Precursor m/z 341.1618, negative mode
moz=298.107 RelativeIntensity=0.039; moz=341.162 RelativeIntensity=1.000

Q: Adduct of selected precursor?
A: [M-H]-
Q: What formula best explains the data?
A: C18H22N4O3
Q: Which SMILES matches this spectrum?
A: CC(C)Oc1ccc(C(=O)Nc2nn(C)c3c2C(C)CC(=O)N3)cc1
Q: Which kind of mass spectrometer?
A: Orbitrap ID-X
Q: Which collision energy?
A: NCE 20
